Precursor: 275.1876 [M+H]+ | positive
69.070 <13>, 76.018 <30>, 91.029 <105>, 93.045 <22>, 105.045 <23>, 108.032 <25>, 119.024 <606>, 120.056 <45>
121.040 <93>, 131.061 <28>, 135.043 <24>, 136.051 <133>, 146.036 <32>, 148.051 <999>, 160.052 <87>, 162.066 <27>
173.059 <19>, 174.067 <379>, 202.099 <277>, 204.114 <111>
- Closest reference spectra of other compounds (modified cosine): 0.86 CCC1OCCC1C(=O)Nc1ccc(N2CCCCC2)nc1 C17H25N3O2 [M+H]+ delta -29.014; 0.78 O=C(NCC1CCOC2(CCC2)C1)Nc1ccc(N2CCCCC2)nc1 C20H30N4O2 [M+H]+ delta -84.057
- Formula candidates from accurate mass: C13H27N2O2P (-2.5 ppm), C15H22N4O (+3.5 ppm), C15H30S2 (+5.2 ppm), C10H22F4N4 (+8.3 ppm), C14H26O5 (+8.4 ppm); 9 CHNOPSFCl formulas within 10 ppm
- Candidate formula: C15H22N4O
- Peak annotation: 202.099 C11H12N3O+, 174.067 C9H8N3O+, 148.051 C7H6N3O+, 136.051 C6H6N3O+, 119.024 C6H3N2O+
- Seeing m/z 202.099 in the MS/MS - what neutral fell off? C4H11N
- Connectivity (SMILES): O=C(Nc1ccc(N2CCCCC2)nc1)N1CCCC1
- Instrument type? Bruker timsTOF Pro 2
- Energy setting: 60 eV
- CCS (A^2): 171.1
